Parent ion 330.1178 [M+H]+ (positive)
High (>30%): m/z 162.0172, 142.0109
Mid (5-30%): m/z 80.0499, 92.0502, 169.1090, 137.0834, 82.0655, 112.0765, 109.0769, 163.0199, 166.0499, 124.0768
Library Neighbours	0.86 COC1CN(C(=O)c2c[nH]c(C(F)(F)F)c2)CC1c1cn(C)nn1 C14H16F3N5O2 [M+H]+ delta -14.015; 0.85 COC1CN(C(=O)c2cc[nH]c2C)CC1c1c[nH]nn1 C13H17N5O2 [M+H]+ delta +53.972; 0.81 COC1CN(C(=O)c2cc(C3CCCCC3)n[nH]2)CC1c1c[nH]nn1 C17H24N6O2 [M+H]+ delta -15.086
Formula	C13H14F3N5O2
Groups	amide, methoxy, pyrrolidine, trifluoromethyl
Smiles	COC1CN(C(=O)c2c[nH]c(C(F)(F)F)c2)CC1c1c[nH]nn1
Instrument	Bruker timsTOF Pro 2
Collision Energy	40 eV
Ccs	172.4
